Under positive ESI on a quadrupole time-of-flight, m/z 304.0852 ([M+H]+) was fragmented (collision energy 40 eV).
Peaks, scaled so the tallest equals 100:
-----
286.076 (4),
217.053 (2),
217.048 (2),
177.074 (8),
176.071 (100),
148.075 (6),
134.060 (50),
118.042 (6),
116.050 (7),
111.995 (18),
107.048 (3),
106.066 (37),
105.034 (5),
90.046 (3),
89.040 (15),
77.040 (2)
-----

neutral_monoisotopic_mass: 303.0775
Write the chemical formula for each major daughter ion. 176.071 C10H10NO2+, 148.075 C9H10NO+, 134.060 C8H8NO+, 116.050 C8H6N+, 111.995 C5H3ClN+, 106.066 C7H8N+, 105.034 C7H5O+, 89.040 C7H5+
m/z 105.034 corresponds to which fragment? C7H5O+
Do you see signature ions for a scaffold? 105.034 = benzoyl
Top-ranked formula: C15H14ClN3O2
Any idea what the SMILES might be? CC(=O)NCc1ccc(C(=O)Nc2ccc(Cl)cn2)cc1
